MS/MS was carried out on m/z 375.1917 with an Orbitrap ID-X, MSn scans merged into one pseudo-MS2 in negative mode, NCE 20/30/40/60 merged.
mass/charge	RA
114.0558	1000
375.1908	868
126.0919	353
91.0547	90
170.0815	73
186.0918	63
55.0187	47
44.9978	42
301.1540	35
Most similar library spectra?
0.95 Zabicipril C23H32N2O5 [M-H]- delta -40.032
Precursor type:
[M-H]-
What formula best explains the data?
C20H28N2O5
Product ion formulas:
301.1540 C17H21N2O3-, 186.0918 C12H12NO-, 170.0815 C8H12NO3-, 126.0919 C7H12NO-, 114.0558 C5H8NO2-, 91.0547 C7H7-, 55.0187 C3H3O-, 44.9978 CHO2-
What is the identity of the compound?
enalapril
Please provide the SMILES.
CCOC(=O)C(CCc1ccccc1)NC(C)C(=O)N1CCCC1C(=O)O
